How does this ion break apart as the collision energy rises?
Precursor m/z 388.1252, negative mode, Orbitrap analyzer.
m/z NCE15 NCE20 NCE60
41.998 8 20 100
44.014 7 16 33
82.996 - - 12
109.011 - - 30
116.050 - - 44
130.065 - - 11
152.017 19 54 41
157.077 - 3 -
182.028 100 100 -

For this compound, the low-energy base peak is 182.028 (C8H8NO2S-) and the high-energy base peak is 41.998 (CNO-).
ADDUCT: [M-H]-
FRAGMENTS: 182.028 C8H8NO2S-; 152.017 C7H6NOS-; 109.011 C6H5S-; 82.996 C4H3S-; 44.014 CH2NO-; 41.998 CNO-
FORMULA: C18H20FN5O2S
SMILES: Cc1c(NC(=O)NC(CCO)c2cccs2)nnn1Cc1ccccc1F
